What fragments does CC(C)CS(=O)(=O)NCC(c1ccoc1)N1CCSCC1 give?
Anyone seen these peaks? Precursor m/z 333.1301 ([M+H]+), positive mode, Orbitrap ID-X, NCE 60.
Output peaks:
|Product m/z|I(rel)|assignment|
|---:|---:|---:|
|109.052|1.00|C6H7NO+|
|80.049|0.89|C5H6N+|
|57.070|0.80|C4H9+|
|82.065|0.69|C5H8N+|
|110.060|0.60|C6H8NO+|
|104.053|0.31|C4H10NS+|
|68.049|0.24|C4H6N+|
|107.061|0.24|C6H7N2+|
